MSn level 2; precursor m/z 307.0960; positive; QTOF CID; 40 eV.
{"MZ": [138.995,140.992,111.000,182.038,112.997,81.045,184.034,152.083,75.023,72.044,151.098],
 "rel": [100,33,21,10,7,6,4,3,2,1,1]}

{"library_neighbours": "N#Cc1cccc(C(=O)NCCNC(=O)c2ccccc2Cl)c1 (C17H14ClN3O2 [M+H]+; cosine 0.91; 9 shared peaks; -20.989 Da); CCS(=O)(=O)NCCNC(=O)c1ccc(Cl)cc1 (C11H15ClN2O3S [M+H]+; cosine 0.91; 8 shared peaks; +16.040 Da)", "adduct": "[M+H]+", "neutral_mass": "306.0884", "candidate_formulas": "C14H15ClN4O2 (+1.2 ppm), C12H11F5N4 (-5.4 ppm), C10H21Cl2FN2O3 (-8.5 ppm), C15H18N2OS2 (+8.7 ppm), C10H19N4O3PS (-9.2 ppm); 66 CHNOPSFCl formulas within 10 ppm", "formula": "C14H15ClN4O2", "smiles": "O=C(Cn1cccn1)NCCNC(=O)c1ccccc1Cl"}
